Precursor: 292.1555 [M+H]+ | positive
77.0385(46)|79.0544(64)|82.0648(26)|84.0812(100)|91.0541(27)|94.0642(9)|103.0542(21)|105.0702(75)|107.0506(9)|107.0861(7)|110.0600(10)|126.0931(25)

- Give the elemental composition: C16H21NO4
- SMILES: Cc1ccc(OCC(=O)N2CCCC(C(=O)O)C2)cc1C
- Instrument: Bruker timsTOF Pro 2
- CE: 60 eV
- CCS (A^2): 171.2
